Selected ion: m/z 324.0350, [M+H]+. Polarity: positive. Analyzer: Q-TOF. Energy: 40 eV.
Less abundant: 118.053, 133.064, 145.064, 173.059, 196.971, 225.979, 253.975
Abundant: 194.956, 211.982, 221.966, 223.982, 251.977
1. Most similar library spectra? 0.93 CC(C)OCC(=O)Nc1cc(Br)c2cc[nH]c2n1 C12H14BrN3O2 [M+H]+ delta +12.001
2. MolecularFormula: C13H14BrN3O2
3. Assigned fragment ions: 251.977 C9H7BrN3O+, 223.982 C8H7BrN3+, 221.966 C8H5BrN3+, 211.982 C7H7BrN3+, 194.956 C7H4BrN2+
4. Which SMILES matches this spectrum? O=C(COCC1CC1)Nc1cc(Br)c2cc[nH]c2n1
5. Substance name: N-{4-bromo-1H-pyrrolo[2,3-b]pyridin-6-yl}-2-(cyclopropylmethoxy)acetamide
